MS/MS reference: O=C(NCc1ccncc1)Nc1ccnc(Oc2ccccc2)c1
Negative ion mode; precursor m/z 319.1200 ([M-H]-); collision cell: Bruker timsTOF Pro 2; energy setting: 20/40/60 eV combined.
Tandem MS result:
+++ (over 30%): 185.0724 144.0455. ++ (5 to 30%): 93.0350 143.0618. + (up to 5%): 142.0656 92.0503.
CCS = 185.5
